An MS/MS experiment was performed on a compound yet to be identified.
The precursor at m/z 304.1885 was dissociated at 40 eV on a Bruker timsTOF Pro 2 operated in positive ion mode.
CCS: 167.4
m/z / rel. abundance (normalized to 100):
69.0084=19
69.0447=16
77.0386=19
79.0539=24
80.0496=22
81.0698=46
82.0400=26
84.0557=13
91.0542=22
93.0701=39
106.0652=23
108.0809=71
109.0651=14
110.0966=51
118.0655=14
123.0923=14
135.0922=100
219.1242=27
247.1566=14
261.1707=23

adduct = [M+H]+
formula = C14H21N7O
smiles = CC(C)c1noc(C23CCCC2CN(c2nnnn2C)C3)n1
